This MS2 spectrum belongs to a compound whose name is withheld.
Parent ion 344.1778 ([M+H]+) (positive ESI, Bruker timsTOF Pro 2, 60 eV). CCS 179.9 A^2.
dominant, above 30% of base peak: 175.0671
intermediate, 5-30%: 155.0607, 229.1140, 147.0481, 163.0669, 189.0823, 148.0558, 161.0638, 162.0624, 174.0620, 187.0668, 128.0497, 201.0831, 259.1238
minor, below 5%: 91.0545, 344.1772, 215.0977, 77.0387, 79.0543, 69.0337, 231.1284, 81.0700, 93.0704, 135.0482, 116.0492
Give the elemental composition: C19H22FN3O2
Structure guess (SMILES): NC(=O)C1CCOC1C1CCN(c2ccnc3c(F)cccc23)CC1
